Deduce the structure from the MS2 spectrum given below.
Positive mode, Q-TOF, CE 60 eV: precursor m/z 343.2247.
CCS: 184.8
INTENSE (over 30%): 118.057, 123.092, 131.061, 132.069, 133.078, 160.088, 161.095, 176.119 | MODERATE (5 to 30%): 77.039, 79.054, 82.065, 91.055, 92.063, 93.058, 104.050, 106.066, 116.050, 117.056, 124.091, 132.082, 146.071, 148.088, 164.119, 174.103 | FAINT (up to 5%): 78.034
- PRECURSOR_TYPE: [M+H]+
- What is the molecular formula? C18H26N6O
- State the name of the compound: 1-{2-[6-(dimethylamino)pyridazin-3-yl]pyrrolidin-1-yl}-2-(1,3,5-trimethyl-1H-pyrazol-4-yl)ethan-1-one
- Write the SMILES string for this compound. Cc1nn(C)c(C)c1CC(=O)N1CCCC1c1ccc(N(C)C)nn1
